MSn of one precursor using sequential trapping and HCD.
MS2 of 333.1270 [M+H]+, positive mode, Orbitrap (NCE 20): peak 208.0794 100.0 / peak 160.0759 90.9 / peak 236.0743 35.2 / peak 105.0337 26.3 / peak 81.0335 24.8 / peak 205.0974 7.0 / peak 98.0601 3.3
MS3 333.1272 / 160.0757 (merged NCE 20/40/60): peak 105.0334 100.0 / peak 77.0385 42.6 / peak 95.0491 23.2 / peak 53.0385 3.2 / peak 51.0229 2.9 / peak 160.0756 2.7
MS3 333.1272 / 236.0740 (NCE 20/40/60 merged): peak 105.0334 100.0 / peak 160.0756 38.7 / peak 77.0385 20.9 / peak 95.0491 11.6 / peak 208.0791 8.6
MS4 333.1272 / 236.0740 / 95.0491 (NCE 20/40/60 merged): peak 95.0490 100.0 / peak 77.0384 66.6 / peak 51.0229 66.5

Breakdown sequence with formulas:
C17H21N2O3S+, minus C7H11NO2S gives C10H10NO+
C17H21N2O3S+, minus C5H7NO gives C12H14NO2S+
Q: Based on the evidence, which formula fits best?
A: C17H20N2O3S
Q: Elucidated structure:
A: CSCCC(NC(=O)c1ccccc1)C(=O)NCc1ccco1
